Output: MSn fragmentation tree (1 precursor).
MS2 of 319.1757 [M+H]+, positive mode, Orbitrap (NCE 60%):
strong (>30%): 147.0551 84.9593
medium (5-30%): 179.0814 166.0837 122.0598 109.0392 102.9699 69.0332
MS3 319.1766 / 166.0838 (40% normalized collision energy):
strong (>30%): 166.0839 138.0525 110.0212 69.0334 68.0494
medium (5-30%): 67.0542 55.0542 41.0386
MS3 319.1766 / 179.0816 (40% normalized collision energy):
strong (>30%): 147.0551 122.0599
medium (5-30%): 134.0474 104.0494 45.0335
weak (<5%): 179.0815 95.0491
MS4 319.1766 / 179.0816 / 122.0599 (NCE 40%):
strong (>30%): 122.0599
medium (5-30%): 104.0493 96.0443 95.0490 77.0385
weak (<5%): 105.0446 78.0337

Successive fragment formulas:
C16H23N4O3+, minus C7H12N2O gives C9H11N2O2+, minus C2H3NO gives C7H8NO+
- Neutral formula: C16H22N4O3
- Give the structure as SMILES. COCCc1ccnc(NC(=O)N2CC(NC(=O)C3CC3)C2)c1
